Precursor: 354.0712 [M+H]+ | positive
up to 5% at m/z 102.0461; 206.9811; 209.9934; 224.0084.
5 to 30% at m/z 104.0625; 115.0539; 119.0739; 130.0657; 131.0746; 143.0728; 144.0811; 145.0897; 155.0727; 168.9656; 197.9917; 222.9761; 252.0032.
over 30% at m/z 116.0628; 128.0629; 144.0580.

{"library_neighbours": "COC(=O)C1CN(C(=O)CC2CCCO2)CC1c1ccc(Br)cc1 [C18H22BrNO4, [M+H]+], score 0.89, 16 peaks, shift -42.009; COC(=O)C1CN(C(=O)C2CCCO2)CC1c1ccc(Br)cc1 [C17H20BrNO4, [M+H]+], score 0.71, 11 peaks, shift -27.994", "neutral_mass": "353.0627", "formula": "C16H20BrNO3", "smiles": "N1(C(=O)CCC)CC(C(=O)OC)C(c2ccc(Br)cc2)C1", "name": "rac-methyl (3R,4S)-4-(4-bromophenyl)-1-butanoylpyrrolidine-3-carboxylate", "instrument": "Bruker timsTOF Pro 2", "collision_energy": "60 eV", "ccs": "275.8"}
